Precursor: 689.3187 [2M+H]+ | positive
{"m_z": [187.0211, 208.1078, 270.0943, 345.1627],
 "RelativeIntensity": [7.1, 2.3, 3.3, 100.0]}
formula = C19H24N2O2S
groups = amide; alcohol; tertiary amine; benzene ring; piperidine; thiophene
smiles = OCCN(C)C1CCN(C(=O)c2cscc2-c2ccccc2)CC1
instrument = Bruker timsTOF Pro 2
collision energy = 40 eV
ccs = 258.8
